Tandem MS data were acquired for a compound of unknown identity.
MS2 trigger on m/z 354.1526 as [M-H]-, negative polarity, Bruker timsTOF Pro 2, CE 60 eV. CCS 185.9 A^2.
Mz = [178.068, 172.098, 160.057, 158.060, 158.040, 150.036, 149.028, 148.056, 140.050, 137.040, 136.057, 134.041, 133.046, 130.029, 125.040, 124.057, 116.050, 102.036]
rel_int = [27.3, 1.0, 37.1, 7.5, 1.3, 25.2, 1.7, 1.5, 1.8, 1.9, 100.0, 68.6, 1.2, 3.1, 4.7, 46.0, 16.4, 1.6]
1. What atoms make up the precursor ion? C18H22F2NO4-
2. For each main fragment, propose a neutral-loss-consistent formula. 178.068 C10H9FNO-; 160.057 C10H7FN-; 158.060 C10H8NO-; 116.050 C8H6N-
3. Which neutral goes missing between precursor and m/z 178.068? C8H13FO3
4. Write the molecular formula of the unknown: C18H23F2NO4
5. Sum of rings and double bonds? 7
6. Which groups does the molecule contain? carboxylic acid; amide; benzene ring; aryl fluoride
7. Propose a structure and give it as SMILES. C1(C(CNC(=O)CCCc2c(F)cccc2F)C(=O)O)CCOCC1
8. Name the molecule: 3-[4-(2,6-difluorophenyl)butanamido]-2-(oxan-4-yl)propanoic acid
